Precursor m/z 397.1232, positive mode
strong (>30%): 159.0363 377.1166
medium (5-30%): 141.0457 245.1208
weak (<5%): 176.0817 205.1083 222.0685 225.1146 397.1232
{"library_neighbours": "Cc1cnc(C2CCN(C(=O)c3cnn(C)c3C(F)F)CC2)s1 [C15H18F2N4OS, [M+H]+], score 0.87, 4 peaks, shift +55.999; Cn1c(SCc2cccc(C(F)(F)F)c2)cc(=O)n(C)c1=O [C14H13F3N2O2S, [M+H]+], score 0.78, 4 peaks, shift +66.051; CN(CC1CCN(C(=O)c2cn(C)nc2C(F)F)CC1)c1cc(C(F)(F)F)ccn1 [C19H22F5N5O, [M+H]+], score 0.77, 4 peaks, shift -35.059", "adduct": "[M+H]+", "candidate_formulas": "C18H19ClF2N4O2 (-1.4 ppm), C16H23F3N2O2S2 (+1.6 ppm), C17H23ClF2O6 (+2.0 ppm), C10H21Cl2F3N8O (-2.1 ppm), C14H28F3O3PS2 (-2.6 ppm); 89 CHNOPSFCl formulas within 5 ppm", "formula": "C18H19ClF2N4O2", "fragments": "377.1166 C18H19ClFN4O2+; 245.1208 C10H15F2N4O+; 159.0363 C6H5F2N2O+", "rdbe": "10", "groups": "amide, benzene ring, piperazine, pyrazole, aryl chloride", "smiles": "Cn1cc(C(=O)N2CCN(C(=O)Cc3ccc(Cl)cc3)CC2)c(C(F)F)n1", "name": "2-(4-chlorophenyl)-1-{4-[3-(difluoromethyl)-1-methyl-1H-pyrazole-4-carbonyl]piperazin-1-yl}ethan-1-one", "instrument": "Orbitrap ID-X", "collision_energy": "NCE 20"}
